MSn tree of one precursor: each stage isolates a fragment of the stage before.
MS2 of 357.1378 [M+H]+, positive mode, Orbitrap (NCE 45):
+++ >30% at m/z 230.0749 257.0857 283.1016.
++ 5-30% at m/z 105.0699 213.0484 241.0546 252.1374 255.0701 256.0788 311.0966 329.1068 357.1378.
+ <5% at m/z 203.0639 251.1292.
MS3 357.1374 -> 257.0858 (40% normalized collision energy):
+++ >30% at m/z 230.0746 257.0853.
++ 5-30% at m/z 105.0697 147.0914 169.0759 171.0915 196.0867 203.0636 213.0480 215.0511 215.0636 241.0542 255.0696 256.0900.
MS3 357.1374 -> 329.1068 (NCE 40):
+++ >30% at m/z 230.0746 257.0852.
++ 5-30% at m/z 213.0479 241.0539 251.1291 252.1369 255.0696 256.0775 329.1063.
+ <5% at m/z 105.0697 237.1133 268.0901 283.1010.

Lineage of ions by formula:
C18H21N4O2S+ -(C5H8O2)-> C13H13N4S+
C18H21N4O2S+ -(C2H4)-> C16H17N4O2S+
Q: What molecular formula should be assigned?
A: C18H20N4O2S
Q: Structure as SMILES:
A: CCOC(=O)C(C)Sc1ncnc2c1cnn2-c1ccc(C)cc1C
